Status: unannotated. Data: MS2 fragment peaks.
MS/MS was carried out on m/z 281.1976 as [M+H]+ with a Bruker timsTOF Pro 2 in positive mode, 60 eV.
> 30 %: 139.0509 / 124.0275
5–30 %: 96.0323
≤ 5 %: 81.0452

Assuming [M+H]+, subtracting the adduct gives 281.1976 - 1.0073 = 280.1903 Da for the neutral.
10 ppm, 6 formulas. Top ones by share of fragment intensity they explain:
C14H24N4O2 +1.4 ppm, 100%
C11H25FN4O3 -2.7 ppm, 91%
C9H25ClN8 +4.5 ppm, 98%
C12H29N2O3P -4.5 ppm, 0%
C13H28O6 +6.2 ppm, 0%
Record: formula C14H24N4O2; mass accuracy +1.4 ppm; RDBE 5; chosen by fragment support.
Fragment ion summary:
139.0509 C6H7N2O2+, loss of C8H18N2
124.0275 C5H4N2O2+, loss of C9H21N2
96.0323 C4H4N2O+, loss of C10H21N2O
The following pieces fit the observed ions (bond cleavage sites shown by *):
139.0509 *C(=O)c1cc(OC)n(C)n1
Compound: COc1cc(C(=O)N2CCCC(N(C)C)CC2)nn1C; Formula: C14H24N4O2
